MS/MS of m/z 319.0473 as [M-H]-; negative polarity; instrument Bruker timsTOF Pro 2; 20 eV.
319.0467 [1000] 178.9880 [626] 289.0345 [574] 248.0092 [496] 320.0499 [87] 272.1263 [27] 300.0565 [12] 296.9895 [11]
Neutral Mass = 320.0539
Formula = C13H12ClF3N2O2
Precursor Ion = C13H11ClF3N2O2-
Fragments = 289.0345 C12H9ClF3N2O-; 248.0092 C10H6ClF3NO-; 178.9880 C7H3ClF3-
Neutral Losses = CH2O (formaldehyde) to 289.0345
Smiles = CC(=O)N1CC(NC(=O)c2cc(Cl)cc(C(F)(F)F)c2)C1
